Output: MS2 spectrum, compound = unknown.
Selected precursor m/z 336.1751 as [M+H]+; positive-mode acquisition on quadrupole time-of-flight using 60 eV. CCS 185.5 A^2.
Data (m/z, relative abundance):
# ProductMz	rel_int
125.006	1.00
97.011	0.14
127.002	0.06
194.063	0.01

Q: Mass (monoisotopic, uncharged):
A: 335.1667
Q: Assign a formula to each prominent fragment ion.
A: 125.006 C6H5OS+; 97.011 C5H5S+
Q: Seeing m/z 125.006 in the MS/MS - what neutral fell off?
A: C11H21N3O
Q: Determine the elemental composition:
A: C17H25N3O2S
Q: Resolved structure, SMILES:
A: Cc1cscc1C(=O)N1CCN(C(C)C(=O)N2CCCC2)CC1
